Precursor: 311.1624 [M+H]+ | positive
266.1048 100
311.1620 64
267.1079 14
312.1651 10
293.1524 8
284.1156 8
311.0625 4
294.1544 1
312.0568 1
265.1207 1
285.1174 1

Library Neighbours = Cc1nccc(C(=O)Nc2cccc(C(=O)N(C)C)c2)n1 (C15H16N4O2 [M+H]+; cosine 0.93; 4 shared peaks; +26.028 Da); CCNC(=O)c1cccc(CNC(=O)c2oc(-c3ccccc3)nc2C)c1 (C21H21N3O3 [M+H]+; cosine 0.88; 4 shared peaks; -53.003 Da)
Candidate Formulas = C13H27O6P (+1.9 ppm), C16H18N6O (+2.9 ppm), C14H28Cl2N2O (-8.9 ppm); 32 CHNOPSFCl formulas within 10 ppm
Formula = C16H18N6O
Smiles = CCNC(=O)c1cccc(CNc2ccc3nc(C)nn3n2)c1
Instrument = Bruker timsTOF Pro 2
Collision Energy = 20 eV
Ccs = 168.6
